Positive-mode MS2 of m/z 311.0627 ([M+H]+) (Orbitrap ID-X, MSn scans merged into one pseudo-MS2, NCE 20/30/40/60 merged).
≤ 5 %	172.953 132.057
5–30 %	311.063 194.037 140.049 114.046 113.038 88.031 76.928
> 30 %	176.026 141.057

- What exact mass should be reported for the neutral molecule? 310.0543
- Assign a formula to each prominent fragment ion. 176.026 C10H7ClN+; 141.057 C10H7N+; 140.049 C10H6N+; 113.038 C9H5+
- Neutral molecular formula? C14H15ClN2O2S
- RDBE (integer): 8
- Please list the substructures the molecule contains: sulfone, secondary amine, benzene ring, pyridine, aryl chloride
- Connectivity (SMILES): O=S1(=O)CCC(NCc2ccc(Cl)c3cccnc23)C1
